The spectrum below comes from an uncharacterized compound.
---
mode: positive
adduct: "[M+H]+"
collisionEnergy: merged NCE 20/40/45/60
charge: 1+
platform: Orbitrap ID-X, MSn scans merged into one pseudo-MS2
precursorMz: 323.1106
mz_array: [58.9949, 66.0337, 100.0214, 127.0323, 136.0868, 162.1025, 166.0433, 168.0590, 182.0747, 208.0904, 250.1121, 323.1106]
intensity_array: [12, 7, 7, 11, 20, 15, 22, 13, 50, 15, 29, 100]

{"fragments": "208.0904 C10H14N3S+, 182.0747 C8H12N3S+, 166.0433 C7H8N3S+, 162.1025 C9H12N3+, 136.0868 C7H10N3+", "formula": "C13H18N6S2", "rdbe": "8", "groups": "thioether; piperazine; pyrimidine", "smiles": "CSc1nc(C)cc(N2CCN(c3nc(C)ns3)CC2)n1"}
